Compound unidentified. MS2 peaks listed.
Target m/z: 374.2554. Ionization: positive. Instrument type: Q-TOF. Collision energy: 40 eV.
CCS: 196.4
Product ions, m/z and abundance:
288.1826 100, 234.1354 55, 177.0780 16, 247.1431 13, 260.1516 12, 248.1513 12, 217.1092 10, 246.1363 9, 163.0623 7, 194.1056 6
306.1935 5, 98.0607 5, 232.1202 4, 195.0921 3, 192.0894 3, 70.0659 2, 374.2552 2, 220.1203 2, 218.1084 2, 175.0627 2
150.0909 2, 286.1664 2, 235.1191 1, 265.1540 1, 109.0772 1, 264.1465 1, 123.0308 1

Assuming [M+H]+, what neutral mass results? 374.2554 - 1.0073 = 373.2481 Da.
formula_candidates=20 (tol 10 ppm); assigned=C20H31N5O2; error=+0.9 ppm; rdbe=8
Top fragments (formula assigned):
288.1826 C15H22N5O+, loss of C5H10O
260.1516 C13H18N5O+, loss of C7H14O
248.1513 C12H18N5O+, loss of C8H14O
246.1363 C12H16N5O+, loss of C8H16O
234.1354 C11H16N5O+, loss of C9H16O
217.1092 C11H13N4O+, loss of C9H19NO
177.0780 C8H9N4O+, loss of C12H23NO
Assign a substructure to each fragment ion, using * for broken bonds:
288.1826 *C1CCN(c2nnc(C(=O)N3CCCC3)n2CC=C)CC1
217.1092 *C(=O)c1nnc(N2CCC(*)CC2)n1CC=C
177.0780 *Cn1c(*)nnc1C(=O)N1CCCC1
We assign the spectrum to 4-(cyclopentyloxy)-1-[4-(prop-2-en-1-yl)-5-(pyrrolidine-1-carbonyl)-4H-1,2,4-triazol-3-yl]piperidine, formula C20H31N5O2, SMILES C=CCn1c(C(=O)N2CCCC2)nnc1N1CCC(OC2CCCC2)CC1.
